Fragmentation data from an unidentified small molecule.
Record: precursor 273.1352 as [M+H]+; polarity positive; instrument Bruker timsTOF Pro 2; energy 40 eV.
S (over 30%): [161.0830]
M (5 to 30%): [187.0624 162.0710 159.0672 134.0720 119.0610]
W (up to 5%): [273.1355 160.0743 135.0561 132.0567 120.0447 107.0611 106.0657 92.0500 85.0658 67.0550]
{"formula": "C14H16N4O2", "groups": "amide, benzene ring", "smiles": "O=C(Nc1ccc(-c2nnc[nH]2)cc1)C1CCOCC1"}
